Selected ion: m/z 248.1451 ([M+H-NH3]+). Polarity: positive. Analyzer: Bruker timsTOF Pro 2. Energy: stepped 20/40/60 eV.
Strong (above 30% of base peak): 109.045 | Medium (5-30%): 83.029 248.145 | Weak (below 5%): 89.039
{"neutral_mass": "264.1638", "candidate_formulas": "C12H22F2N2O2 (-2.1 ppm), C15H21FN2O (+2.2 ppm), C13H26FO2P (-4.1 ppm), C14H26ClFO (-4.7 ppm), C8H18F2N8 (+8.0 ppm); 9 CHNOPSFCl formulas within 10 ppm", "formula": "C15H21FN2O", "diagnostic_ions": "109.045 = fluorobenzyl", "smiles": "CCN(Cc1cccc(F)c1)C(=O)CC1(N)CCC1", "name": "2-(1-aminocyclobutyl)-N-ethyl-N-[(3-fluorophenyl)methyl]acetamide"}
